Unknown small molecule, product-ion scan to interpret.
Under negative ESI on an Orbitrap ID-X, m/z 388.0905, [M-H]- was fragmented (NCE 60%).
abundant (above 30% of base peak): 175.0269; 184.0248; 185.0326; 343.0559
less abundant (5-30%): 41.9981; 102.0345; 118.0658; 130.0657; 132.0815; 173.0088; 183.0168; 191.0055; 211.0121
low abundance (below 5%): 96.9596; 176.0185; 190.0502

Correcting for [M-H]-, the parent compound comes out at 388.0905 + 1.0073 = 389.0978 Da.
For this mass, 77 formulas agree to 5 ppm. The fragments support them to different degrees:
C11H18F3N5O5S -0.8 ppm, 94%
C13H16FN5O8 -1.3 ppm, 99%
C9H12F5N9O3 -1.4 ppm, 95%
C16H15N5O7 +1.6 ppm, 97%
C19H14F3N3O3 -2.4 ppm, 99%
Fragment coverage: C19H14F3N3O3 equals C13H16FN5O8. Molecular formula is C19H14F3N3O3 (-2.4 ppm, RDBE 13).
MS2 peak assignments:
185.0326 C8H4F3N2-, loss of C11H9NO3
184.0248 C8H3F3N2-, loss of C11H10NO3
130.0657 C9H8N-, loss of C10H5F3N2O3
118.0658 C8H8N-, loss of C11H5F3N2O3
102.0345 C7H4N-, loss of C12H9F3N2O3
Here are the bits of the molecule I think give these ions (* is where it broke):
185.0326 *N(*)c1ccc(C#N)c(C(F)(F)F)c1
184.0248 *N(*)c1ccc(C#N)c(C(F)(F)F)c1
102.0345 *c1ccc(C#N)c(*)c1
Hence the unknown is c1cccc(C2(CO)C(=O)N(c3ccc(C#N)c(C(F)(F)F)c3)C(=O)N2C)c1, corresponding to C19H14F3N3O3.
